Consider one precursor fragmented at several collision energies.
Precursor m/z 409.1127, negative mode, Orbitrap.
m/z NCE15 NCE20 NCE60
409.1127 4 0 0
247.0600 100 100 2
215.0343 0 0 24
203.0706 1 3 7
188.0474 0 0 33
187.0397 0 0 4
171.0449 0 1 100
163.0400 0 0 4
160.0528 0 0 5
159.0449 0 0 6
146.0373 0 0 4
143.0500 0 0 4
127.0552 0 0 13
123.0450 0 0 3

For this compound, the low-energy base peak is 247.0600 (C13H11O5-) and the high-energy base peak is 171.0449 (C11H7O2-).
Precursor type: [M-H]-
Product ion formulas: 247.0600 C13H11O5-; 215.0343 C12H7O4-; 188.0474 C11H8O3-; 171.0449 C11H7O2-
Write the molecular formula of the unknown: C19H22O10
Biosynthetic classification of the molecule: Polyketides > Cyclic polyketides
Structure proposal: COc1cc(-c2c(C)cc(O)cc2OC2OC(CO)C(O)C(O)C2O)oc(=O)c1
Common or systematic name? Aloenin
